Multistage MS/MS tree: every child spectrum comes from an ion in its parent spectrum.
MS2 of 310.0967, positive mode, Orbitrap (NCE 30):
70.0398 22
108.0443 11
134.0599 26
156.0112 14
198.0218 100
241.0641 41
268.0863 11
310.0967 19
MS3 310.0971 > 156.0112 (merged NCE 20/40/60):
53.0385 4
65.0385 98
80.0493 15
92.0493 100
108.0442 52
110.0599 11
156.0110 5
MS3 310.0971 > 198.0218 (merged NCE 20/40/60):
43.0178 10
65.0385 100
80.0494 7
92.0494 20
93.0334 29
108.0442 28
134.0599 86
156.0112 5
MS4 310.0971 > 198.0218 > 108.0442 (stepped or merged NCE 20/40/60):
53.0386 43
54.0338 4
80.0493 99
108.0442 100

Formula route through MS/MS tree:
C12H16N5O3S+ -(C6H10N4O)-> C6H6NO2S+
C12H16N5O3S+ -(C4H8N4)-> C8H8NO3S+
1. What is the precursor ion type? [M+H]+
2. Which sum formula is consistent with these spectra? C12H15N5O3S
3. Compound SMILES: c1cc(S(=O)(=O)NCCn2cncn2)ccc1NC(C)=O
